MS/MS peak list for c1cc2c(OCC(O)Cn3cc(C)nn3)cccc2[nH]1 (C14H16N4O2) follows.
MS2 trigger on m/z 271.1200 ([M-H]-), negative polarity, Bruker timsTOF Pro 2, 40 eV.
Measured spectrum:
peakList = [
    (131.0374, 100),
    (132.0451, 84, "C8H6NO-"),
    (144.0449, 14, "C9H6NO-"),
    (104.0513, 4, "C7H6N-"),
    (82.0399, 2, "C3H4N3-")
]
